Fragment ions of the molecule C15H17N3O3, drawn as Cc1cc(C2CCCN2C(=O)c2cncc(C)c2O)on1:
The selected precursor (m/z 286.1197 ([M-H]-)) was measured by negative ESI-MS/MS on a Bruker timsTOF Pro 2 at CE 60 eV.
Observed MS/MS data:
82.0288[31]; 107.0378[511]; 108.0460[1000]; 110.0615[163]; 132.0445[30]; 133.0413[126];
159.0545[24]
CCS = 168.9
